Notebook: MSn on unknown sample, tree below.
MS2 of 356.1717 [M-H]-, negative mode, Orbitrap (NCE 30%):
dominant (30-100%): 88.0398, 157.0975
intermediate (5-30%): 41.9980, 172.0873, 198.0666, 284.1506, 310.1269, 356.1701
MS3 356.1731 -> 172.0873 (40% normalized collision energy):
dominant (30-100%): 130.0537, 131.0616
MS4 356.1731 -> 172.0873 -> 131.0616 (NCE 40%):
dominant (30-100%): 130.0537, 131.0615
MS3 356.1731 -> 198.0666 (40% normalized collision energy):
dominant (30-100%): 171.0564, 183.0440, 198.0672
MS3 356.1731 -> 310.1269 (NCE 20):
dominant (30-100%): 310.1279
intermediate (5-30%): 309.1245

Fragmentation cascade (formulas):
C18H22N5O3- -(C8H12N2O3)-> C10H10N3- -(C2H3N)-> C8H7N2-
C18H22N5O3- -(C7H14N2O2)-> C11H8N3O-
Formula	C18H23N5O3
Smiles	Cc1ccn(-c2ccccc2NC(=O)N2CCN(C(=O)C(C)O)CC2)n1
